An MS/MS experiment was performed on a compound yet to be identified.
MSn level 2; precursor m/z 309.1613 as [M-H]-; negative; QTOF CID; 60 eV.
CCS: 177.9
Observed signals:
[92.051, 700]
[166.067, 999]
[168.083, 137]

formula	C19H22N2O2
smiles	c1(Nc2ccccc2)ccccc1C(=O)NC(C)C1CCCO1
